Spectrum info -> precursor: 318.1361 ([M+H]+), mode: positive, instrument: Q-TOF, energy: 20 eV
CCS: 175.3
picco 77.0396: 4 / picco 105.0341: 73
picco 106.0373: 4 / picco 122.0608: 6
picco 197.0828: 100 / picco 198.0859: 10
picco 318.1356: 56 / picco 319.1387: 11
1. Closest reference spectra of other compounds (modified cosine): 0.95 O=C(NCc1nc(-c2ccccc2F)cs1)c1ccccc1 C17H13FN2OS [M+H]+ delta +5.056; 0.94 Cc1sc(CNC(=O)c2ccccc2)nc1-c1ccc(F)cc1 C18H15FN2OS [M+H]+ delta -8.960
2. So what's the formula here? C18H15N5O
3. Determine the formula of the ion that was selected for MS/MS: C18H16N5O+
4. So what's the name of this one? N-(1-{[1,2,4]triazolo[1,5-c]quinazolin-2-yl}ethyl)benzamide
5. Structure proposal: c1ccc2c(c1)ncn1nc(C(C)NC(=O)c3ccccc3)nc21
